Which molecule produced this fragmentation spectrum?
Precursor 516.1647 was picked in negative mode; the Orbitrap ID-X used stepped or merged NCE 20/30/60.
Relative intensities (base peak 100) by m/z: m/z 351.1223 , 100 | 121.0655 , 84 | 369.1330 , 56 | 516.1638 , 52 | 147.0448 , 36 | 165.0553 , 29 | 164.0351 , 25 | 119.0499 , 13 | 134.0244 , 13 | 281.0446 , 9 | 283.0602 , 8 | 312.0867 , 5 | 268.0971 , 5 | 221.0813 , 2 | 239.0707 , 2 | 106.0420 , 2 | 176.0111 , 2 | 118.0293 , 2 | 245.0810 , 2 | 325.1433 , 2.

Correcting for [M-H]-, the parent compound comes out at 516.1647 + 1.0073 = 517.1720 Da.
Got 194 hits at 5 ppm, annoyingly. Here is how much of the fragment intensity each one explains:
C20H26F3N7O4S +0.1 ppm, 100%
C22H24FN7O7 -0.3 ppm, 100%
C21H30F2N5O4PS -0.9 ppm, 100%
C29H27NO8 -3.3 ppm, 100%
Equal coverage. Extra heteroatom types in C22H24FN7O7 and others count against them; C29H27NO8 stands (-3.3 ppm, RDBE 17).
Product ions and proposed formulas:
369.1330 C21H21O6-, loss of C8H5NO2
351.1223 C21H19O5-, loss of C8H7NO3
281.0446 C16H9O5-, loss of C13H17NO3
165.0553 C9H9O3-, loss of C20H17NO5
164.0351 C8H6NO3-, loss of C21H20O5
147.0448 C9H7O2-, loss of C20H19NO6
134.0244 C7H4NO2-, loss of C22H22O6
121.0655 C8H9O-, loss of C21H17NO7
119.0499 C8H7O-, loss of C21H19NO7
Substructure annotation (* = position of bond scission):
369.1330 *Oc1ccc(C(=O)c2ccc(OC3CCCC3)cc2O)cc1CCC(=O)O
351.1223 *c1ccc(C(=O)c2ccc(OC3CCCC3)cc2O)cc1CCC(=O)O
165.0553 *Oc1ccc(*)cc1CCC(=O)O
164.0351 *OCc1ccc2c(=O)[nH]oc2c1
Identified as O=C(O)CCc1cc(C(=O)c2ccc(OC3CCCC3)cc2O)ccc1OCc1ccc2c(=O)[nH]oc2c1 (molecular formula C29H27NO8).
